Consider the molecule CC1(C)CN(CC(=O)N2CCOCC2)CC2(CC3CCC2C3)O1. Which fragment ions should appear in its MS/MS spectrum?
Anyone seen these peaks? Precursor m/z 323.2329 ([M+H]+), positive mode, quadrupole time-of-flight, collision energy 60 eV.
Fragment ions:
30-100% | 79.0544 [C6H7+] / 84.0810 [C5H10N+] / 108.0813 [C7H10N+] / 136.1127 [C9H14N+]
5-30% | 67.0545 [C5H7+] / 70.0649 [C4H8N+] / 77.0388 [C6H5+] / 88.0758 [C4H10NO+] / 91.0547 [C7H7+] / 94.0653 [C6H8N+] / 98.0969 [C6H12N+] / 100.0761 [C5H10NO+] / 105.0709 [C8H9+] / 106.0666 [C7H8N+] / 107.0861 [C8H11+] / 148.1123 [C10H14N+] / 162.1284 [C11H16N+] / 178.1588 [C12H20N+] / 180.1384 [C11H18NO+] / 208.1706 [C13H22NO+]
CCS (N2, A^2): 181.7
